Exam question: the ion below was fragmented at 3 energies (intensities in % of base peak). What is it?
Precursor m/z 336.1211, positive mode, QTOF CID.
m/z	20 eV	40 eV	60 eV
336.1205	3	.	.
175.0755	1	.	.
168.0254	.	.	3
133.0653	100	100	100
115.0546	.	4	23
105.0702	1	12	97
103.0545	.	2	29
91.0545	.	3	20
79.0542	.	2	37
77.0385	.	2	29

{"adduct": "[M+H]+", "fragments": "133.0653 C9H9O+, 115.0546 C9H7+, 105.0702 C8H9+, 103.0545 C8H7+, 91.0545 C7H7+, 79.0542 C6H7+, 77.0385 C6H5+", "formula": "C18H16F3NO2", "smiles": "O=C(CC1OCCc2ccccc21)Nc1ccccc1C(F)(F)F", "name": "2-(3,4-dihydro-1H-2-benzopyran-1-yl)-N-[2-(trifluoromethyl)phenyl]acetamide"}
